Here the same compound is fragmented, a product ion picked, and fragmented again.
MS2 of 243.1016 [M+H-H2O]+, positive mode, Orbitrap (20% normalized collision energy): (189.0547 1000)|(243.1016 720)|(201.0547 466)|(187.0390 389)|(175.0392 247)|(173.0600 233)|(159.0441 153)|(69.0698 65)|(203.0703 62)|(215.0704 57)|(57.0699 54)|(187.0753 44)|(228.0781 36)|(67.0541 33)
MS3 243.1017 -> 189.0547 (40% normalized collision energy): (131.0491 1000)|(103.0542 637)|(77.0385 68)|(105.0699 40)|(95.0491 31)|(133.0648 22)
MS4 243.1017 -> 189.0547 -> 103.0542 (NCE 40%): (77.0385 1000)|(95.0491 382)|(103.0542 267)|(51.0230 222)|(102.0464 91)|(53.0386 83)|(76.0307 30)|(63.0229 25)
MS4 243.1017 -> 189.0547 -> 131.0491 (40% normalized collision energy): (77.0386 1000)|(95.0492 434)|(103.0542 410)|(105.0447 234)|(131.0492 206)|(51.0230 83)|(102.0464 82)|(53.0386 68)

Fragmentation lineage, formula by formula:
C15H15O3+ -(C4H6)-> C11H9O3+ -(C3H2O3)-> C8H7+
C15H15O3+ -(C4H6)-> C11H9O3+ -(C2H2O2)-> C9H7O+
{"formula": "C15H16O4", "np_class": "Shikimates and Phenylpropanoids / Coumarins", "smiles": "C=C(C)C(O)Cc1c(OC)ccc2ccc(=O)oc12", "name": "Auraptenol"}
